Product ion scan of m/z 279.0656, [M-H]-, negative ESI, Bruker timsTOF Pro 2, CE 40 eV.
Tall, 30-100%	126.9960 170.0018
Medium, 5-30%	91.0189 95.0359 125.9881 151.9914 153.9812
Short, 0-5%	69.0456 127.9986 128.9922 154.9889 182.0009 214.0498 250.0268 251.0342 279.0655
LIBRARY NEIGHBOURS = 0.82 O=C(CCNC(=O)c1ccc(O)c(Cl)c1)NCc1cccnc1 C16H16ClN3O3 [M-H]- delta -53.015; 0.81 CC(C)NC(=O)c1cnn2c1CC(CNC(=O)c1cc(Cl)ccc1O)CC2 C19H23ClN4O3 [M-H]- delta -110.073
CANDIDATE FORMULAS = C9H16N2O6S (-0.1 ppm), C12H13ClN4O2 (+0.6 ppm), C12H21ClOS2 (+2.3 ppm), C14H13FO5 (-6.5 ppm); 44 CHNOPSFCl formulas within 10 ppm
FORMULA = C12H13ClN4O2
FRAGMENTS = 182.0009 C8H5ClNO2-; 170.0018 C7H5ClNO2-; 154.9889 C7H4ClO2-; 151.9914 C7H3ClNO-; 126.9960 C6H4ClO-; 95.0359 C3H3N4-; 91.0189 C6H3O-
SMILES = CCn1cnnc1CNC(=O)c1cc(Cl)ccc1O
